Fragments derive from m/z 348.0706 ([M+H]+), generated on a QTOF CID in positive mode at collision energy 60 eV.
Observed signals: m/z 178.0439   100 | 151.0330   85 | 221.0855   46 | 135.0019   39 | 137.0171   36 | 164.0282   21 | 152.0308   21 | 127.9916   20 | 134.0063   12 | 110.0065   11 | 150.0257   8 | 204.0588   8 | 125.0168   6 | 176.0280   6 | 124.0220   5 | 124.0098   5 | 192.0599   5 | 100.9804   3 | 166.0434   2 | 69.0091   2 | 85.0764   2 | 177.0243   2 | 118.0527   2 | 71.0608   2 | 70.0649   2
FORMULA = C13H13N7OS2
FRAGMENTS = 221.0855 C10H13N4S+; 204.0588 C10H10N3S+; 178.0439 C8H8N3S+; 176.0280 C8H6N3S+; 164.0282 C7H6N3S+; 137.0171 C6H5N2S+; 135.0019 C6H3N2S+; 127.9916 C3H2N3OS+
SMILES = O=C(Nc1cnsn1)N1CCN(c2ncnc3sccc23)CC1
